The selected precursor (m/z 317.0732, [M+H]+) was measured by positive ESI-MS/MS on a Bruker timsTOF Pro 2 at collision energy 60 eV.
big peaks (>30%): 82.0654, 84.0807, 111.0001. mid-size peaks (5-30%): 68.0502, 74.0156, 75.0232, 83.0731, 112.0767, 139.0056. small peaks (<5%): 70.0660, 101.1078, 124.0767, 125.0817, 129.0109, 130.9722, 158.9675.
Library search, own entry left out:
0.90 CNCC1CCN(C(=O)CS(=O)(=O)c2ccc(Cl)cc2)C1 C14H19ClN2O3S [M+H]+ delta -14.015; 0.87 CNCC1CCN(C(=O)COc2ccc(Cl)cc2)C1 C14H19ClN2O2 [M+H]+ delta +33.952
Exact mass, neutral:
316.0648
Which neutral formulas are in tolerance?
C13H17ClN2O3S (+3.4 ppm), C7H18ClN6O2PS (+6.7 ppm), C10H13ClN6O4 (-8.7 ppm), C11H16F3O5P (-8.9 ppm); 80 CHNOPSFCl formulas within 10 ppm
State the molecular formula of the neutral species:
C13H17ClN2O3S
Major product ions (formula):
111.0001 C6H4Cl+; 84.0807 C5H10N+; 82.0654 C5H8N+
Groups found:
amide; sulfone; primary amine; benzene ring; pyrrolidine; aryl chloride
Canonical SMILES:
NCC1CCN(C(=O)CS(=O)(=O)c2ccc(Cl)cc2)C1
